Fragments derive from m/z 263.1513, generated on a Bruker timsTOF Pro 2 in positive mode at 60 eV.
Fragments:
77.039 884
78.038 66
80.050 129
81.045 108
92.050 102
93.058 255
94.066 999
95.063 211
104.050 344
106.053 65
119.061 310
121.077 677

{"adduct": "[M+H]+", "neutral_mass": "262.1430", "precursor_ion": "C13H19N4O2+", "fragments": "121.077 C7H9N2+, 119.061 C7H7N2+, 104.050 C7H6N+, 95.063 C5H7N2+, 94.066 C6H8N+, 93.058 C6H7N+, 81.045 C4H5N2+, 80.050 C5H6N+", "formula": "C13H18N4O2", "rdbe": "7", "groups": "imide; urea; imidazole", "smiles": "N1(CCC)CC(=O)N(C2CCc3[nH]cnc3C2)C1=O"}
